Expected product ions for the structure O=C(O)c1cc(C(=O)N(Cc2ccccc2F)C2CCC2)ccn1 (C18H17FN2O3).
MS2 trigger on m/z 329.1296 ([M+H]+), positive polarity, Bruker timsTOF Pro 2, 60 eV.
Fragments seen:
m/z:109.0453; height:1.00; label:C7H6F+ / m/z:117.0577; height:0.11; label:C8H7N+ / m/z:83.0291; height:0.07 / m/z:130.0655; height:0.03; label:C9H8N+ / m/z:185.0645; height:0.03
CCS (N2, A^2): 176.1
